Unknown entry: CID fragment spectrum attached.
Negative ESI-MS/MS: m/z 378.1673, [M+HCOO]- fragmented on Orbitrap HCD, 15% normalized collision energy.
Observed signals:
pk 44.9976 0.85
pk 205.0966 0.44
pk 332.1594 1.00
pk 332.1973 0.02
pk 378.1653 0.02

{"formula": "C17H23N3O4", "groups": "methoxy; urea; carbamate; benzene ring", "smiles": "COC(=O)N1CCc2ccc(NC(=O)NC3CCOCC3)cc2C1"}
